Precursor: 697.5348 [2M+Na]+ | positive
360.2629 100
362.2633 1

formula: C19H35N3O2
precursor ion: C38H70N6NaO4+
instrument: Bruker timsTOF Pro 2
collision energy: 40 eV
ccs: 283.2
